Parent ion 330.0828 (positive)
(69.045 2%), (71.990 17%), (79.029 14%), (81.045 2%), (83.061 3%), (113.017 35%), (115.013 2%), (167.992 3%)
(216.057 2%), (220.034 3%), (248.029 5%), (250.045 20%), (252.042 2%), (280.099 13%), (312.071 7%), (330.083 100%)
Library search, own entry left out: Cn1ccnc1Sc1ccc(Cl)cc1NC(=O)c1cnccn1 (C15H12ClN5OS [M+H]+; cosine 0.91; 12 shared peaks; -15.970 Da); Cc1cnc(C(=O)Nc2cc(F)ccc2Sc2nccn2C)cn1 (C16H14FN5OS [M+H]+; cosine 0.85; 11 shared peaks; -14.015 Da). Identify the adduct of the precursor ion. [M+H]+. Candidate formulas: C10H16FNO10 (-0.9 ppm), C14H11N5O5 (-1.5 ppm), C15H12FN5OS (+2.6 ppm); 70 CHNOPSFCl formulas within 10 ppm. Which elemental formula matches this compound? C15H12FN5OS. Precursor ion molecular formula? C15H13FN5OS+. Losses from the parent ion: H2O (water) to 312.071. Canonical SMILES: Cn1ccnc1Sc1ccc(F)cc1NC(=O)c1cnccn1. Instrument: Bruker timsTOF Pro 2. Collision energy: stepped 20/40/60 eV. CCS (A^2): 172.6.
